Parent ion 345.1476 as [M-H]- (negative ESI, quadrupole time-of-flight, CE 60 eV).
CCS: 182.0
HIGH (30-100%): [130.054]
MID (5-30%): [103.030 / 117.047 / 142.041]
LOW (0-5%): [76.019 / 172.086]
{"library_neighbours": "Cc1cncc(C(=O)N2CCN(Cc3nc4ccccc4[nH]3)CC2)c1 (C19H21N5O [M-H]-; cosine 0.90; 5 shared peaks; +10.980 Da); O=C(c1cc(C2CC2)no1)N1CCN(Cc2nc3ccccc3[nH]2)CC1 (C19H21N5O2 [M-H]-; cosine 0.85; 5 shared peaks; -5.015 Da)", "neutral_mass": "346.1542", "formula": "C19H18N6O", "rdbe": "14", "smiles": "[nH]1c(CN2CCN(C(=O)c3ccc(C#N)cn3)CC2)nc2ccccc12"}
